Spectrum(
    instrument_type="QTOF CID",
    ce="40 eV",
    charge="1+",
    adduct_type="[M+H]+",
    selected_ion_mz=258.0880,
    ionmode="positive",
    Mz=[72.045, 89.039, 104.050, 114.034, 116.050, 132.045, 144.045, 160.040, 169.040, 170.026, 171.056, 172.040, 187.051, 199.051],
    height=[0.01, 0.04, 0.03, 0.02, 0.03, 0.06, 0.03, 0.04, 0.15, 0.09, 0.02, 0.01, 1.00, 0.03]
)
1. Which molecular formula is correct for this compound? C13H11N3O3
2. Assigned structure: CNC(=O)Cn1cnc2c(oc3ccccc32)c1=O
3. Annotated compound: N-methyl-2-{6-oxo-8-oxa-3,5-diazatricyclo[7.4.0.0,2,7]trideca-1(9),2(7),3,10,12-pentaen-5-yl}acetamide
